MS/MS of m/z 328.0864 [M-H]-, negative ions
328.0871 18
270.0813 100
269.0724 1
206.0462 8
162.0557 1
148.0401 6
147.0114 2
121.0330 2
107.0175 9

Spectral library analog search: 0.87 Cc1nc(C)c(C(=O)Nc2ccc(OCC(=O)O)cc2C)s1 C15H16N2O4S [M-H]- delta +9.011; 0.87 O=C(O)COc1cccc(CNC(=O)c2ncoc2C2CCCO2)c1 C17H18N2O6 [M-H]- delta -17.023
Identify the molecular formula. C14H19NO6S
Structural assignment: Cc1cc(OCC(=O)O)ccc1NC(=O)CS(=O)(=O)C(C)C
Assigned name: 2-{3-methyl-4-[2-(propane-2-sulfonyl)acetamido]phenoxy}acetic acid
Instrument: Bruker timsTOF Pro 2
Which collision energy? 20 eV
Collision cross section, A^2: 169.0
